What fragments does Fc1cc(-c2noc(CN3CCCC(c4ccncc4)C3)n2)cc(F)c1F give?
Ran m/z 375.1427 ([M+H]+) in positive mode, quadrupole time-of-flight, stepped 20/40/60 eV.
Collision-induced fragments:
80.049,2.2 (C5H6N+); 106.065,4.4 (C7H8N+); 120.081,16.3 (C8H10N+); 130.066,3.0 (C9H8N+); 131.011,4.8 (C6H2F3+); 132.081,2.9 (C9H10N+); 146.097,2.2; 158.021,7.6; 159.016,2.5; 175.123,18.9 (C11H15N2+); 185.033,100.0 (C8H4F3N2+); 256.070,14.5 (C11H9F3N3O+); 375.144,63.2 (C19H18F3N4O+)
CCS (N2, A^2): 189.9
